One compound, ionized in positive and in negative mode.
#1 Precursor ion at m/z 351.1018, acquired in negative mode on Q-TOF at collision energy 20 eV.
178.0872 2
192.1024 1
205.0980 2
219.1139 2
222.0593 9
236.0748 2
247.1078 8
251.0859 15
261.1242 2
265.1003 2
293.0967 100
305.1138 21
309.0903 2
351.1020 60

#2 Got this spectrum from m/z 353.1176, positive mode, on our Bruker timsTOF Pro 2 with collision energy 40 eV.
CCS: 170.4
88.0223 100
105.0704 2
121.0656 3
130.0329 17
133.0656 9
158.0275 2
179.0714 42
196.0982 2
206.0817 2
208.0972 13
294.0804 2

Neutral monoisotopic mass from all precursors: 352.1091 from 351.1018 as [M-H]-, 352.1103 from 353.1176 as [M+H]+.
Formula	C16H20N2O5S
Fragments	from the [M-H]- precursor, 305.1138 C15H17N2O5-; 293.0967 C14H17N2O3S-; 251.0859 C12H15N2O2S-; 247.1078 C13H15N2O3-; 222.0593 C11H12NO2S-
Smiles	C(=O)(O)COc1ccc(CCNC(=O)C2CSCN2C(C)=O)cc1
